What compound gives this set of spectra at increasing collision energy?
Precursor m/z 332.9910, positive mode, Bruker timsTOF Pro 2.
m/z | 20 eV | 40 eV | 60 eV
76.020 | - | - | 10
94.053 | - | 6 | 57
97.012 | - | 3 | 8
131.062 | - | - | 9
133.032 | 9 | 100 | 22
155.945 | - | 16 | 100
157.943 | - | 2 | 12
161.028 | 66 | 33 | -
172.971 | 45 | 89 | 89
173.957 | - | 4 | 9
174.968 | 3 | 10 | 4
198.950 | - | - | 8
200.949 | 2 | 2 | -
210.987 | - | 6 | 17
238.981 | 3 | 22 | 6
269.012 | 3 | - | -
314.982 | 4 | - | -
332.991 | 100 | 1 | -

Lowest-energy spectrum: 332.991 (C11H14BrN2O3S+) on top. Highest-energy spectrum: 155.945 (C5H3BrN+) on top.
1. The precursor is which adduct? [M+H]+
2. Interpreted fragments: 238.981 C9H8BrN2O+; 210.987 C8H8BrN2+; 172.971 C5H6BrN2+; 161.028 C6H9O3S+; 155.945 C5H3BrN+; 133.032 C5H9O2S+; 94.053 C5H6N2+; 76.020 C5H2N+
3. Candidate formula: C11H13BrN2O3S
4. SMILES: O=C(CC1CCS(=O)(=O)C1)Nc1ccc(Br)cn1
